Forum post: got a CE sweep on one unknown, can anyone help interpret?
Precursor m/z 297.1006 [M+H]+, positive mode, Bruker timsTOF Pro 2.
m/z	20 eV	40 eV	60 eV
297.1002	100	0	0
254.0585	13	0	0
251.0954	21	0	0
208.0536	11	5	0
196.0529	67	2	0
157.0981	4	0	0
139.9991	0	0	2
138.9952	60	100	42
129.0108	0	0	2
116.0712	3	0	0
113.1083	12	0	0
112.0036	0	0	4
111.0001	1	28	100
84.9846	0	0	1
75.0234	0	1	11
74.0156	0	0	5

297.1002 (C14H18ClN2O3+) is most intense at low collision energy but is overtaken by 111.0001 (C6H4Cl+) at high collision energy.
fragments	254.0585 C12H13ClNO3+, 251.0954 C13H16ClN2O+, 208.0536 C11H11ClNO+, 196.0529 C10H11ClNO+, 138.9952 C7H4ClO+, 113.1083 C6H13N2+, 111.0001 C6H4Cl+, 75.0234 C6H3+
formula	C14H17ClN2O3
smiles	O=C(O)CN1CCCN(C(=O)c2ccc(Cl)cc2)CC1
